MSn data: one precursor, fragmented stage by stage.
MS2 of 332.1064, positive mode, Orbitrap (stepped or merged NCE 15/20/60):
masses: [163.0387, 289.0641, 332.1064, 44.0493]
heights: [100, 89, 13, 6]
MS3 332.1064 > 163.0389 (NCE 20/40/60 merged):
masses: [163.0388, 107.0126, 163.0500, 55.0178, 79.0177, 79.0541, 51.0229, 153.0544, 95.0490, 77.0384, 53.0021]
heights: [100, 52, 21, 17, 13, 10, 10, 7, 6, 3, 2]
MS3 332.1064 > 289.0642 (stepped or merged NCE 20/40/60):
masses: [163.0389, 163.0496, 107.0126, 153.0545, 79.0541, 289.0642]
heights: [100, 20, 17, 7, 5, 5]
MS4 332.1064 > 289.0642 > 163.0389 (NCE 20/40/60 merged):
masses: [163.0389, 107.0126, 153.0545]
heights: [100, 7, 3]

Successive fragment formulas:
C16H18N3O3S+ -(C7H11N3S)-> C9H7O3+
C16H18N3O3S+ -(C2H5N)-> C14H13N2O3S+ -(C5H6N2S)-> C9H7O3+
What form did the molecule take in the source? [M+H]+. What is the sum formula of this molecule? C16H17N3O3S. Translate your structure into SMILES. O1CCOc2cc(C(=O)Nc3nc4c(s3)CN(C)CC4)ccc21.
